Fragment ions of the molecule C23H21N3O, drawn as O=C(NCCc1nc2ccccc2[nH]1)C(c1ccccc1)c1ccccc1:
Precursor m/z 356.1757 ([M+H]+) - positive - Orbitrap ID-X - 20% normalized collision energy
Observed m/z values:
145.076 <57> [C9H9N2+] 162.102 <30> [C9H12N3+] 167.086 <5> [C13H11+] 338.165 <3> [C23H20N3+] 356.175 <100> [C23H22N3O+]
